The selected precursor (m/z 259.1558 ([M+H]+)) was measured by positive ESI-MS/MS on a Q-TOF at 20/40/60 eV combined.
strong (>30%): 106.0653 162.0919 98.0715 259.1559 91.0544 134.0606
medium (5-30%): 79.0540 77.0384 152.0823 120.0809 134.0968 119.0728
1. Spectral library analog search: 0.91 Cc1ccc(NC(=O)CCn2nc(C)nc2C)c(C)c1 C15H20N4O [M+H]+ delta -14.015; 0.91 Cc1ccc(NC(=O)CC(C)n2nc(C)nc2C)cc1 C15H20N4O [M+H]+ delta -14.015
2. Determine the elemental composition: C14H18N4O
3. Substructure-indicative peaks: 77.0384 = phenyl
4. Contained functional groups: amide, benzene ring
5. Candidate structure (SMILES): Cc1ccc(NC(=O)CCn2nc(C)nc2C)cc1
